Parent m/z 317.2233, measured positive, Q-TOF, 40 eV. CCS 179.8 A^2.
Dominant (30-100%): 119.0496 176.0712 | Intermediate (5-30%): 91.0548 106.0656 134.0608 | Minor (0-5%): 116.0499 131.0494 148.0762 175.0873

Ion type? [M+H]+. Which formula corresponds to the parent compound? C19H28N2O2. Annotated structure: O=C(C)NCc1cccc(C(=O)N(C(C)C)C2CC(C)(C)C2)c1.
